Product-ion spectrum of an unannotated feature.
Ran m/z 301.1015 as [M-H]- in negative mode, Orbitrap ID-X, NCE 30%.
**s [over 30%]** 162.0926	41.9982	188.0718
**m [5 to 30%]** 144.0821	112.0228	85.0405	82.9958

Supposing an [M-H]- ion, M works out to 301.1015 + 1.0073 = 302.1088 Da.
The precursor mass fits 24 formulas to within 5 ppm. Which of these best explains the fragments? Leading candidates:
C16H18N2O2S -0.4 ppm, 100%
C7H20FN6O2PS -0.8 ppm, 100%
C8H20ClFN6OS -1.4 ppm, 100%
C13H19FN2O3S -4.2 ppm, 100%
Fragment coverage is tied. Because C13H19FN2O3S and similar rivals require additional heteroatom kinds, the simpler C16H18N2O2S is chosen (-0.4 ppm; RDBE 9).
So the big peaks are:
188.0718 C11H10NO2-, loss of C5H7NS
162.0926 C10H12NO-, loss of C6H5NOS
144.0821 C10H10N-, loss of C6H7NO2S
112.0228 C5H6NS-, loss of C11H11NO2
41.9982 CNO-, loss of C15H17NOS; cyanate
Output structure O=C(NCc1cccs1)NCC1(O)CCc2ccccc21, formula C16H18N2O2S.
